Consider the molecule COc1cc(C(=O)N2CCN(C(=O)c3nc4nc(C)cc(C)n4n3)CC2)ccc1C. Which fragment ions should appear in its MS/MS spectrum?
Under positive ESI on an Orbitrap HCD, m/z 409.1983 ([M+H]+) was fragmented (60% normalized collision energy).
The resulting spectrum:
91.0539 49
93.0696 4
95.0488 12
106.0410 4
109.0645 16
121.0645 8
139.0750 47
149.0594 100
